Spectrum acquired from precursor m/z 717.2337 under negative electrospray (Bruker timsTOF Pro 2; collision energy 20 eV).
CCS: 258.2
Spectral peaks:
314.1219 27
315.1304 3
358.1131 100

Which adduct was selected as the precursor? [2M-H]-. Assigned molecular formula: C16H22FNO5S. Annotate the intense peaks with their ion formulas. 358.1131 C16H21FNO5S-.
